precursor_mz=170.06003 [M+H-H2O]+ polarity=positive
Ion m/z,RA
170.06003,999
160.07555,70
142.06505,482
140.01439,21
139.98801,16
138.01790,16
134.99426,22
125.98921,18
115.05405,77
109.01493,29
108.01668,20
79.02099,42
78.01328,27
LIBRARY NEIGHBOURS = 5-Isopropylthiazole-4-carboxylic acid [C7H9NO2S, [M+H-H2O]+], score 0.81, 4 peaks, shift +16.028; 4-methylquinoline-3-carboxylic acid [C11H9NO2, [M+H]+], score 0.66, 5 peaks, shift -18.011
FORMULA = C11H9NO2
PRECURSOR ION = C11H8NO+
RDBE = 8
NAME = 2-methylquinoline-8-carboxylic Acid
SMILES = Cc1ccc2cccc(C(=O)O)c2n1
INSTRUMENT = Orbitrap ID-X
COLLISION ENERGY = NCE 20
